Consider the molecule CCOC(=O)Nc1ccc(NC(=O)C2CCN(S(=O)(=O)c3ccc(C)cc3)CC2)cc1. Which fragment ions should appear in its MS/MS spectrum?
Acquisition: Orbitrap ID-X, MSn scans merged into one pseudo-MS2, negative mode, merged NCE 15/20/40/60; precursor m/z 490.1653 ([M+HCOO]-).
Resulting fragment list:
44.9978 ... 3.0% = CHO2-
61.9705 ... 8.9% = NOS-
63.9623 ... 6.2% = O2S-
77.9654 ... 2.1% = NO2S-
78.9733 ... 14.3% = HNO2S-
79.9811 ... 10.5% = H2NO2S-
91.0552 ... 2.1% = C7H7-
106.0535 ... 5.0% = C6H6N2-
106.0661 ... 27.5% = C7H8N-
133.0406 ... 7.9% = C7H5N2O-
155.0170 ... 18.9% = C7H7O2S-
170.0278 ... 100.0% = C7H8NO2S-
179.0824 ... 4.5% = C9H11N2O2-
227.0824 ... 2.1% = C13H11N2O2-
398.1178 ... 9.5% = C20H20N3O4S-
444.1598 ... 58.4% = C22H26N3O5S-
